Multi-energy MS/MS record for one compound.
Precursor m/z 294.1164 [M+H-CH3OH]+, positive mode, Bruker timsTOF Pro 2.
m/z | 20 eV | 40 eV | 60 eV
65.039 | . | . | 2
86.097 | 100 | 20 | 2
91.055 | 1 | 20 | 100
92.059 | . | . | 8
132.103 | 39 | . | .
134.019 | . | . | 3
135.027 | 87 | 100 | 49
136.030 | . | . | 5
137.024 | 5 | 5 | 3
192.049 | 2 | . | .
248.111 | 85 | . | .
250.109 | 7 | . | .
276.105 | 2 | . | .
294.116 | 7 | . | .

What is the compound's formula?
C16H23NO4S
Enter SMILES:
COCCS(=O)(=O)c1ccc(C(=O)N2CCCC(C)C2)cc1
What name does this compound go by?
1-[4-(2-methoxyethanesulfonyl)benzoyl]-3-methylpiperidine
